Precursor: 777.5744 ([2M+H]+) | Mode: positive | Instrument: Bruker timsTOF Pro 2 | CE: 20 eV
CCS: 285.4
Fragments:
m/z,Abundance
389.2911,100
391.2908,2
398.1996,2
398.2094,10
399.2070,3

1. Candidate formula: C22H36N4O2
2. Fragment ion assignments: 389.2911 C22H37N4O2+
